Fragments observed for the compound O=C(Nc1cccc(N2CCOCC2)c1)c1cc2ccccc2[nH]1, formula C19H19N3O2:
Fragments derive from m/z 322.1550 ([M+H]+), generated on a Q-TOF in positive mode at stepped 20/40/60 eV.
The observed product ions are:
89.039:7 91.055:7 93.058:5 106.066:3 116.051:8 117.057:4 118.066:40 121.077:2 133.077:12 134.085:13 135.093:16 144.045:15 161.072:5 161.108:3 162.093:6 179.119:64 205.098:13 322.155:100
CCS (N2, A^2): 186.7
